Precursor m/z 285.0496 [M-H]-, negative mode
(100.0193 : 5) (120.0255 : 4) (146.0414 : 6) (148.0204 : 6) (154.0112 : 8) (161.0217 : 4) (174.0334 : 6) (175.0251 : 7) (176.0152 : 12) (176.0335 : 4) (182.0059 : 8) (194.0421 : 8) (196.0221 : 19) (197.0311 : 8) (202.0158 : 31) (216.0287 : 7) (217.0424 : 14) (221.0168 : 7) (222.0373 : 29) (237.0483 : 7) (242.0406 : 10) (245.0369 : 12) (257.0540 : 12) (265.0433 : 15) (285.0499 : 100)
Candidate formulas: C12H9F3N2O3 (+1.2 ppm), C7H10ClF3N6O (+4.2 ppm), C11H14ClF3O3 (-5.2 ppm), C12H12F2N2O2S (-6.6 ppm); 46 CHNOPSFCl formulas within 10 ppm. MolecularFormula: C12H9F3N2O3. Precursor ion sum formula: C12H8F3N2O3-. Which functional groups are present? amide, phenol, benzene ring, trifluoromethyl. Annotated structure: O=C(Cc1ccon1)Nc1ccc(O)c(C(F)(F)F)c1. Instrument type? Bruker timsTOF Pro 2. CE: stepped 20/40/60 eV. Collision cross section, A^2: 157.0.
